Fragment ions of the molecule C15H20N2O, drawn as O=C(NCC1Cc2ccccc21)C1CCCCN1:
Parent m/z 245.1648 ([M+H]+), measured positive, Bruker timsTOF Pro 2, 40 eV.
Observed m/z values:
MZ	Int.
84.0816	100
91.0549	4
115.0548	10
117.0705	13
CCS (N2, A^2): 155.8
